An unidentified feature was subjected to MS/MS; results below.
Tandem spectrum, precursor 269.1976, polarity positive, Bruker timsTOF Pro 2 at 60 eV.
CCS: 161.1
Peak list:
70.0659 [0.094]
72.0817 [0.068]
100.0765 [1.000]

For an [M+H]+ ion, the uncharged species has mass 269.1976 - 1.0073 = 268.1903 Da.
Of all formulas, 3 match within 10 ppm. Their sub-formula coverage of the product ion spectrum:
C13H24N4O2 +1.5 ppm, 100%
C10H25FN4O3 -2.8 ppm, 6%
C8H25ClN8 +4.7 ppm, 6%
m/z 100.0765 fits C13H24N4O2 (as C5H10NO+) and rules out C8H25ClN8.
Fragment-based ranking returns C13H24N4O2; error = +1.5 ppm, RDBE = 4.
Diagnostic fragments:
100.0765 C5H10NO+, loss of C8H15N3O; methylene-morpholinium
72.0817 C4H10N+, loss of C9H15N3O2
70.0659 C4H8N+, loss of C9H17N3O2
Everything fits n1nc(C)n(CC)c1CN1CCOCC1CCOC, a C13H24N4O2 molecule.
